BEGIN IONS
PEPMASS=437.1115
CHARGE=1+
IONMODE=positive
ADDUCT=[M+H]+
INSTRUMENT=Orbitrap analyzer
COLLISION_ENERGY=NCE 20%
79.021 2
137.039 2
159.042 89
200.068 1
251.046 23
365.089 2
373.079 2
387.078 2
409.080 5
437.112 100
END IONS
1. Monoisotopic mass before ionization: 436.1046
2. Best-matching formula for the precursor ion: C21H17F4N2O4+
3. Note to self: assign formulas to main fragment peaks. 409.080 C19H13F4N2O4+, 251.046 C11H8FN2O4+, 159.042 C8H6F3+
4. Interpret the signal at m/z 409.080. C19H13F4N2O4+
5. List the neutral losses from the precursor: C2H4 (ethylene) to 409.080
6. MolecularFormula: C21H16F4N2O4
7. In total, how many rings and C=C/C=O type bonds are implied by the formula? 13
8. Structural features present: ester, benzene ring, trifluoromethyl, aryl fluoride
9. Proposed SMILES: CCOC(=O)c1nn(-c2ccc(F)cc2)c(=O)cc1OCc1cccc(C(F)(F)F)c1
